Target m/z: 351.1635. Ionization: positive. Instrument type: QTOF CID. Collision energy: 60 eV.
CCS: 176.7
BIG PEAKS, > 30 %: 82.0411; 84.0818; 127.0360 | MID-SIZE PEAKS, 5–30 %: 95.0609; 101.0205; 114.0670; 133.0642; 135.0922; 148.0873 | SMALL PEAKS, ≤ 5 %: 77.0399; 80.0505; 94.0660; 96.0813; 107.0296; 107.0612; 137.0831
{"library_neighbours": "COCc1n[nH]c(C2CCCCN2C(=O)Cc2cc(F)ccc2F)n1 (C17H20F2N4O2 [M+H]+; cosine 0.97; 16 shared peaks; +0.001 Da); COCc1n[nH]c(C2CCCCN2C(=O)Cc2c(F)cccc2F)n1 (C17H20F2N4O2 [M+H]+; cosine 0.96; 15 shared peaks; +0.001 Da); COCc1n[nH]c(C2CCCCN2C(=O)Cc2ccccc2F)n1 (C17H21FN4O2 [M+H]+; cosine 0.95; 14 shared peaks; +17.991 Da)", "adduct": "[M+H]+", "candidate_formulas": "C17H20F2N4O2 (+2.3 ppm), C11H22N6O7 (+3.5 ppm), C15H26O9 (-4.2 ppm); 60 CHNOPSFCl formulas within 10 ppm", "formula": "C17H20F2N4O2", "fragments": "127.0360 C7H5F2+; 114.0670 C4H8N3O+; 84.0818 C5H10N+", "smiles": "C1CCCN(C(=O)Cc2cccc(F)c2F)C1c1nc(COC)n[nH]1"}
